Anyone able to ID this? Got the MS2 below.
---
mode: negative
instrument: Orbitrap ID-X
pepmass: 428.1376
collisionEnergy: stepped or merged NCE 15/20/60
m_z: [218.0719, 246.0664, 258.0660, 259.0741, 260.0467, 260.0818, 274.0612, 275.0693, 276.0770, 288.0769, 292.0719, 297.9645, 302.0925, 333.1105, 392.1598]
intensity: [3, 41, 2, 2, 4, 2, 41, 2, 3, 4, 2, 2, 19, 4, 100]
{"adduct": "[M+Cl]-", "neutral_mass": "393.1689", "precursor_ion": "C22H23ClN3O4-", "fragments": "392.1598 C22H22N3O4-, 274.0612 C16H8N3O2-, 246.0664 C15H8N3O-", "neutral_losses": "ClH (hydrogen chloride) to 392.1598", "formula": "C22H23N3O4", "rdbe": "13", "class": "Diazanaphthalenes / Benzodiazines", "groups": "methoxy, aniline nitrogen, benzene ring, pyrimidine, alkyne", "name": "Erlotinib", "smiles": "C#Cc1cccc(Nc2ncnc3cc(OCCOC)c(OCCOC)cc23)c1"}
